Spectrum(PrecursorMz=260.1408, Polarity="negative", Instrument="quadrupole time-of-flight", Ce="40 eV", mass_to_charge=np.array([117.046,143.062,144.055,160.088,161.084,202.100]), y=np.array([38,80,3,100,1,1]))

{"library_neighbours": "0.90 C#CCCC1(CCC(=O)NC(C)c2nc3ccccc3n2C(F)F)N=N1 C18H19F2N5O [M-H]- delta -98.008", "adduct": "[M-H]-", "neutral_mass": "261.1477", "candidate_formulas": "C14H19N3O2 (+1.3 ppm), C11H20FN3O3 (-3.0 ppm), C9H19F4N3O (+6.3 ppm); 8 CHNOPSFCl formulas within 10 ppm", "formula": "C14H19N3O2", "fragments": "160.088 C9H10N3-; 143.062 C9H7N2-; 117.046 C7H5N2-", "rdbe": "7", "groups": "amide, alcohol, benzene ring, imidazole", "smiles": "CC(NC(=O)CC(C)(C)O)c1nc2ccccc2[nH]1"}
